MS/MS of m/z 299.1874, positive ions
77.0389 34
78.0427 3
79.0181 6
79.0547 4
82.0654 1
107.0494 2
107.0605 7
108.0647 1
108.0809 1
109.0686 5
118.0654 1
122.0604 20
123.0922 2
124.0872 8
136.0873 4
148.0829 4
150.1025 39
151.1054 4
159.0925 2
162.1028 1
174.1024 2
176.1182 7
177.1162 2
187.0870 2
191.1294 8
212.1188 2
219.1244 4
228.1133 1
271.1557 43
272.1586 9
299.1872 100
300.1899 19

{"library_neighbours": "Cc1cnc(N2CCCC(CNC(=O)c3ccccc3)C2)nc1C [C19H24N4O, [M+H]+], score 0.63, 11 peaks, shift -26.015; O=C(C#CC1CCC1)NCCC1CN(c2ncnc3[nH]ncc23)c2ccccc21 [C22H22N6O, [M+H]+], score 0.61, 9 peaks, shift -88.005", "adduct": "[M+H]+", "neutral_mass": "298.1794", "candidate_formulas": "C17H22N4O (+2.6 ppm), C17H30S2 (+4.1 ppm), C16H26O5 (+7.0 ppm), C11H27ClN4O3 (+9.9 ppm); 17 CHNOPSFCl formulas within 10 ppm", "formula": "C17H22N4O", "fragments": "271.1557 C15H19N4O+; 150.1025 C8H12N3+; 77.0389 C6H5+", "neutral_losses": "C2H4 (ethylene) to 271.1557", "smiles": "C#CC1(C(=O)N2CCN(c3nc(C)cc(C)n3)CC2)CCC1", "name": "2-[4-(1-ethynylcyclobutanecarbonyl)piperazin-1-yl]-4,6-dimethylpyrimidine", "instrument": "Bruker timsTOF Pro 2", "collision_energy": "stepped 20/40/60 eV", "ccs": "172.5"}
